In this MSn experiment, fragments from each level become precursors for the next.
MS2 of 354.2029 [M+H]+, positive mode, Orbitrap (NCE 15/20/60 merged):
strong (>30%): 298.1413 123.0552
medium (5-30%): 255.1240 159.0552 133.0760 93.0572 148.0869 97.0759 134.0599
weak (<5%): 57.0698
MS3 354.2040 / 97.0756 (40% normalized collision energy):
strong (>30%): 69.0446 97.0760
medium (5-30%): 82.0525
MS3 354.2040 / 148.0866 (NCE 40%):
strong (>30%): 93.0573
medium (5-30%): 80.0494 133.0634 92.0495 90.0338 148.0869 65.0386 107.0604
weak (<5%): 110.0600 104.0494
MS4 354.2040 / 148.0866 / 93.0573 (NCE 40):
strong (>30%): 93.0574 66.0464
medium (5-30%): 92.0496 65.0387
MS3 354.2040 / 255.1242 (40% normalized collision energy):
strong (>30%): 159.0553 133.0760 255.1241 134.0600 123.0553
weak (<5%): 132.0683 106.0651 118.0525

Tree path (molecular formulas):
C18H24N7O+, minus C13H15N5O gives C5H9N2+
C18H24N7O+, minus C10H14N4O gives C8H10N3+, minus C2H3N2 gives C6H7N+
1. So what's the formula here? C18H23N7O
2. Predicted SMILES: CCc1c(C(=O)Nc2cccc(-c3nnnn3C)c2)cnn1C(C)(C)C
